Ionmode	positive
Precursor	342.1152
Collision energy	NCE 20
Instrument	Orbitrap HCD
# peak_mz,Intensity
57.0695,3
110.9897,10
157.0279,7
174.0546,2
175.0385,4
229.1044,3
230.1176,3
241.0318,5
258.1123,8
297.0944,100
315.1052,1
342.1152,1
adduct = [M+H]+
precursor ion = C19H20NO3S+
fragments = 297.0944 C18H17O2S+, 258.1123 C15H16NO3+, 241.0318 C14H9O2S+, 157.0279 C10H5O2+, 110.9897 C5H3OS+
diagnostic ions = 57.0695 = butyl cation
formula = C19H19NO3S
groups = lactam; ketone; benzene ring; thiophene
smiles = CC(C)(C)c1ccc(C2NC(=O)C(O)=C2C(=O)c2cccs2)cc1
